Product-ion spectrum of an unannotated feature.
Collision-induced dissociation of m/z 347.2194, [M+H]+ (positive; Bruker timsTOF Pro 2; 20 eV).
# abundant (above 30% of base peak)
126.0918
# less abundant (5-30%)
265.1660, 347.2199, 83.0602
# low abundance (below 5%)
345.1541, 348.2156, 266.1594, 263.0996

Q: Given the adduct [M+H]+, what is the neutral mass? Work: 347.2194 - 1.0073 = 346.2121 Da.
Accurate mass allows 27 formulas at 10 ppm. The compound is C17H26N6O2 (+1.2 ppm, 8 rings plus double bonds).
My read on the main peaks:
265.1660 C13H21N4O2+, loss of C4H6N2
126.0918 C7H12NO+, loss of C10H15N5O
83.0602 C4H7N2+, loss of C13H20N4O2
Product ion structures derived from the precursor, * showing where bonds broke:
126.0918 *CC1OCCN(CC)C1*
The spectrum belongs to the C17H26N6O2 compound CCN1CCOC(CNC(=O)Cc2ccnn2C)C1c1nccn1C.
